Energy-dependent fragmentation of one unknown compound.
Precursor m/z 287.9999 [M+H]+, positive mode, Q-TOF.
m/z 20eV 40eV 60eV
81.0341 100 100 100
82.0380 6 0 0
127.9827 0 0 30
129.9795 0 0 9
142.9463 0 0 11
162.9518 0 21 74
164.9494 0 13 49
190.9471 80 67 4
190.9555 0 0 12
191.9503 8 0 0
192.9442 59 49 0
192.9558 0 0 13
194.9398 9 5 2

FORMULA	C12H8Cl2FNO2
SMILES	C(NC(=O)c1cc(F)c(Cl)cc1Cl)c1ccco1
